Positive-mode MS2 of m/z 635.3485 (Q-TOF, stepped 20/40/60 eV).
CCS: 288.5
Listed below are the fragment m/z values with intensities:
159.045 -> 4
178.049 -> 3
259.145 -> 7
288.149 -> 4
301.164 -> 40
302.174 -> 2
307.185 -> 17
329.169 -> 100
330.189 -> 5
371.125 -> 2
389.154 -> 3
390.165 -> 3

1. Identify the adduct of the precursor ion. [2M+Na]+
2. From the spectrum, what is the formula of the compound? C14H22N6O2
3. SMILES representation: C1(=O)CCC(C(=O)N2CCCC2c2nnn[nH]2)CN1C(C)C
